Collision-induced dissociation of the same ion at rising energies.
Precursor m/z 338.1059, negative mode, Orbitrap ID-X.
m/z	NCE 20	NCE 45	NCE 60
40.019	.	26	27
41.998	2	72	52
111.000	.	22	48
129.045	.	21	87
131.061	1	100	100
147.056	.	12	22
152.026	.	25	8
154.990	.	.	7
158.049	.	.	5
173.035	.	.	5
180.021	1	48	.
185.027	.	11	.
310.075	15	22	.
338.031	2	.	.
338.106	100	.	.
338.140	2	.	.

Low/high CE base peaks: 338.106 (C19H17ClN3O-) / 131.061 (C8H7N2-).
Precursor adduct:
[M-H]-
Assigned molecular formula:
C19H18ClN3O
What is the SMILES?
O=C(Cc1c[nH]c2ncccc12)NC1(c2ccc(Cl)cc2)CCC1
Which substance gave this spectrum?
N-[1-(4-chlorophenyl)cyclobutyl]-2-{1H-pyrrolo[2,3-b]pyridin-3-yl}acetamide
